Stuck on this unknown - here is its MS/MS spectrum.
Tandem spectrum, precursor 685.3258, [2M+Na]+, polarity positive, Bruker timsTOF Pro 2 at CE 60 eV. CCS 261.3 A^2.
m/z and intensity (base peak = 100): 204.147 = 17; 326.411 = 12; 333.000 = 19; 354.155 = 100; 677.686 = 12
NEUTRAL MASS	331.1685
PRECURSOR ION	C42H42N6NaO2+
FORMULA	C21H21N3O
RDBE	13
SMILES	Cn1cc(C2CC2C(=O)N(Cc2ccccc2)c2ccccc2)cn1
